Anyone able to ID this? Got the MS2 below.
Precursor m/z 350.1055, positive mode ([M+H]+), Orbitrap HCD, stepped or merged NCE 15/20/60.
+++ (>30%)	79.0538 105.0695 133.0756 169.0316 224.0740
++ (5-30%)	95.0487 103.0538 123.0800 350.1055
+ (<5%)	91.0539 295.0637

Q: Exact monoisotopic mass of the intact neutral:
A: 349.0984
Q: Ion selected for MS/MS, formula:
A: C17H20NO5S+
Q: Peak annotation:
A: 224.0740 C11H14NO2S+; 169.0316 C8H9O2S+; 79.0538 C6H7+
Q: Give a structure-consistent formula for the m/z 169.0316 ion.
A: C8H9O2S+
Q: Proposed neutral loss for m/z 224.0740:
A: C6H6O3
Q: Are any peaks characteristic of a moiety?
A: 91.0539 = benzyl/tropylium
Q: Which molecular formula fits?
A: C17H19NO5S
Q: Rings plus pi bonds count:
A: 9
Q: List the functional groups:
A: sulfonamide, benzene ring
Q: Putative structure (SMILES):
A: CCc1ccc(S(=O)(=O)N2CC(Oc3cc(C)oc(=O)c3)C2)cc1
